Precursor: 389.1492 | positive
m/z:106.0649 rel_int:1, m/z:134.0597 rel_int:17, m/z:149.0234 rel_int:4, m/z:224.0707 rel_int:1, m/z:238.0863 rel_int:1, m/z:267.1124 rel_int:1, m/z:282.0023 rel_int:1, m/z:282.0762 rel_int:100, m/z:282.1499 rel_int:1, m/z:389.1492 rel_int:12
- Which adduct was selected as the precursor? [M+H]+
- Exact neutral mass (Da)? 388.1423
- Formula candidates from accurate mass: C23H20N2O4 (-1.0 ppm), C17H21N6O3P (+1.7 ppm), C16H34ClO2PS2 (-1.8 ppm), C16H20N8O2S (-2.8 ppm), C16H17FN8O3 (+3.0 ppm); 63 CHNOPSFCl formulas within 5 ppm
- What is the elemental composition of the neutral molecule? C23H20N2O4
- m/z 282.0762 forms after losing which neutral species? C7H9N
- Suggested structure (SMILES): Cc1ccc(C(=O)N(C)c2ccccc2)cc1NC(=O)c1ccc2c(c1)OCO2
- Instrument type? Orbitrap ID-X
- Which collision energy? NCE 30
